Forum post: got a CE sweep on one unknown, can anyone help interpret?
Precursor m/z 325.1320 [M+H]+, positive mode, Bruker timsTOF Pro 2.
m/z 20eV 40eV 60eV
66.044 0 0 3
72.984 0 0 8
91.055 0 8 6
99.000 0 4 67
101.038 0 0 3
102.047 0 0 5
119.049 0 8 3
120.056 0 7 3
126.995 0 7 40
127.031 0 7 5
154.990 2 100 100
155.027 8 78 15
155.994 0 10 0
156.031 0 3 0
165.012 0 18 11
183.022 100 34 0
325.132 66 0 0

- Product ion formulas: 165.012 C9H6ClO+; 155.027 C8H8ClO+; 154.990 C7H4ClO2+; 126.995 C6H4ClO+; 99.000 C5H4Cl+
- Write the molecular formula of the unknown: C16H21ClN2O3
- Can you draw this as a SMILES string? CCOc1cc(Cl)ccc1C(=O)N1CC2OCCN(C)C2C1
